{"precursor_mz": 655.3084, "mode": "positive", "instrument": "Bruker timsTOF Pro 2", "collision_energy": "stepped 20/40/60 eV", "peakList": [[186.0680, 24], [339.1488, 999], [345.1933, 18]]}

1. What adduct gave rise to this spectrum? [2M+Na]+
2. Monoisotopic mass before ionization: 316.1587
3. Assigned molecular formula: C18H21FN2O2
4. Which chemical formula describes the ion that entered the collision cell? C36H42F2N4NaO4+
